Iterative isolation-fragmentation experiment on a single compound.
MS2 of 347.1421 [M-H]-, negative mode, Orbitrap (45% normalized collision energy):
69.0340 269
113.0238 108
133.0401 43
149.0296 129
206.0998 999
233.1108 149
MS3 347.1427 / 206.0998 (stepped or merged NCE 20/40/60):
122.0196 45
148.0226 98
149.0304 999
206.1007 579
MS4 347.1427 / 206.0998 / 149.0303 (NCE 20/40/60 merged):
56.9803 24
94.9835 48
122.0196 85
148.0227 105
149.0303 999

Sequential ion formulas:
C18H23N2O3S-, minus C6H7NO3 gives C12H16NS-, minus C4H9 gives C8H7NS-
Q: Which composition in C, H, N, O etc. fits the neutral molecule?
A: C18H24N2O3S
Q: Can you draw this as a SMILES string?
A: CC(C)(C)C1CCc2c(sc(NC(=O)CCCC(=O)O)c2C#N)C1
